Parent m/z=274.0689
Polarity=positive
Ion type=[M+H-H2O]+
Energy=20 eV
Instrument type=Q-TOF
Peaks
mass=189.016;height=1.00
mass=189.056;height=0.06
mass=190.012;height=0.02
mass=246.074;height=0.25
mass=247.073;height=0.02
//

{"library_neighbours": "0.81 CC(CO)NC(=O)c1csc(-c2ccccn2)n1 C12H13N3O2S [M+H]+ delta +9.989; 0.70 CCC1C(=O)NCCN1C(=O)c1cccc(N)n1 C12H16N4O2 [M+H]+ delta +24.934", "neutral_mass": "291.0718", "formula": "C12H12F3NO4", "fragments": "246.074 C11H11F3NO2+; 189.056 C11H9O3+; 189.016 C8H4F3O2+", "neutral_losses": "CO (carbon monoxide) to 246.074", "smiles": "CC(C(=O)O)N(C)C(=O)c1cccc(OC(F)(F)F)c1"}
